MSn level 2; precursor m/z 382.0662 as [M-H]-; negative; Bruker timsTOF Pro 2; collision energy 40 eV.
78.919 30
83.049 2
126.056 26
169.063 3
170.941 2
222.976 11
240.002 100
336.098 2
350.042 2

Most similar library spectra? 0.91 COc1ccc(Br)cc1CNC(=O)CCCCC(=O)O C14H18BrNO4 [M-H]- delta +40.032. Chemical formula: C17H22BrNO4. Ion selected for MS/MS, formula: C17H21BrNO4-. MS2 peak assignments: 240.002 C10H11BrNO-, 222.976 C10H8BrO-, 126.056 C6H8NO2-, 78.919 Br-. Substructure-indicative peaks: 78.919 = bromide. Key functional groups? carboxylic acid, amide, methoxy, benzene ring, pyrrolidine, aryl bromide. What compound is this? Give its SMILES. COc1ccc(Br)cc1C1CCCN1C(=O)CC(C)CC(=O)O. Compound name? 5-[2-(5-bromo-2-methoxyphenyl)pyrrolidin-1-yl]-3-methyl-5-oxopentanoic acid.
